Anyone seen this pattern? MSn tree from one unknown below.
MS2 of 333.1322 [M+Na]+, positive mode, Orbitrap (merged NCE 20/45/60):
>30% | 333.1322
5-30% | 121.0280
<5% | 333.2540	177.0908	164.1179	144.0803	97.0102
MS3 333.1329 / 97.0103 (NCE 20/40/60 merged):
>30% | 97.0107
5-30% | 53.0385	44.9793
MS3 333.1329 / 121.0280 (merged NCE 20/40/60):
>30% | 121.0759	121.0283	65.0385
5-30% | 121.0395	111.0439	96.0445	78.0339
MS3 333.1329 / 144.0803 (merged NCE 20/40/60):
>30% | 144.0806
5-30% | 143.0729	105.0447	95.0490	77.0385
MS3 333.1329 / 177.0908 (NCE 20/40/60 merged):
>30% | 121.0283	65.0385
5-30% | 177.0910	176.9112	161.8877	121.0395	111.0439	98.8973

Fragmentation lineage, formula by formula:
C17H18N4NaO2+, minus C7H8N3NaO2 gives C10H10N+
Q: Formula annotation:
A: C17H18N4O2
Q: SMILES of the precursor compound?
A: c1cccc2c1c(CC(=O)NCCn1ncccc1=O)cn2C
